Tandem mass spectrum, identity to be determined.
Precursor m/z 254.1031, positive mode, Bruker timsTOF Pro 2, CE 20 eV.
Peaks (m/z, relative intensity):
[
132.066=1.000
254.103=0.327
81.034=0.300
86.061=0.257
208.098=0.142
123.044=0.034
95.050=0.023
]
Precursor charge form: [M+H]+. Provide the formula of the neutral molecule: C12H15NO5. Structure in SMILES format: O=C(O)C1CN(C(=O)CCc2ccco2)CCO1.
